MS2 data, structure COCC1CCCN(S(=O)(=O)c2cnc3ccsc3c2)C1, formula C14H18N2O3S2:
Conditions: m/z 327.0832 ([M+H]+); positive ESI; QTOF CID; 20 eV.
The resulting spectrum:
mz | norm. int. | label
--- | --- | ---
96.0808 | 5 | C6H10N+
128.1075 | 62 | C7H14NO+
136.0215 | 3 | C7H6NS+
197.9684 | 5 | C7H4NO2S2+
199.9836 | 6 | C7H6NO2S2+
241.0103 | 10 | C9H9N2O2S2+
295.0574 | 16 | C13H15N2O2S2+
297.0538 | 2 | 
327.0839 | 100 | C14H19N2O3S2+
